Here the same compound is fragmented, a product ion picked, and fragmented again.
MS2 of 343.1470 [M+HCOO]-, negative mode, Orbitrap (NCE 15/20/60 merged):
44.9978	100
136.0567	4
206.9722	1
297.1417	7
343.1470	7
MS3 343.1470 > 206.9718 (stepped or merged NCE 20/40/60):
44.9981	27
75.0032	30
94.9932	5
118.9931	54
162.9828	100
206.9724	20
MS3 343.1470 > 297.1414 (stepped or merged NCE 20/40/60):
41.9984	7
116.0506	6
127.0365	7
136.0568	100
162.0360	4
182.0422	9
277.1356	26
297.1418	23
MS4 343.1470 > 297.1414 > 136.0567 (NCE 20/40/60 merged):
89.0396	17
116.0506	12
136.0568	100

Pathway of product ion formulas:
C16H21F2N2O4- -(CH2O2)-> C15H19F2N2O2- -(C7H12FNO2)-> C8H7FN-
1. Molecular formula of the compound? C15H20F2N2O2
2. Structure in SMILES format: CC1(C)OCCC1NC(=O)NCc1ccc(C(F)F)cc1
